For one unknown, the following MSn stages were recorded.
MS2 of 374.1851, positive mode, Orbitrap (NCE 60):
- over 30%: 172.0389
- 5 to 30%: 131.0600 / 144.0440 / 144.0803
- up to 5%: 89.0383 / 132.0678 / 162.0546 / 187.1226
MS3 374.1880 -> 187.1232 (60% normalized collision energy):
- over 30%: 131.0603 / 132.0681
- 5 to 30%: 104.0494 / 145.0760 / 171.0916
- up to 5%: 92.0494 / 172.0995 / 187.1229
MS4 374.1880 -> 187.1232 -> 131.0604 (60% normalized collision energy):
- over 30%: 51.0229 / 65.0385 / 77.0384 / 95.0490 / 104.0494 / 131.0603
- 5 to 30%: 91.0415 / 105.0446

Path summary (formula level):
C23H24N3O2+ -(C11H9NO2)-> C12H15N2+ -(C4H8)-> C8H7N2+
1. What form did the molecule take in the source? [M+H]+
2. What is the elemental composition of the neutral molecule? C23H23N3O2
3. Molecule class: Organoheterocyclic compounds > Isoquinolines and derivatives > Isoquinolones and derivatives
4. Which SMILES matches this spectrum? CC(C)n1cc(C(=O)NCCc2c[nH]c3ccccc23)c2ccccc2c1=O
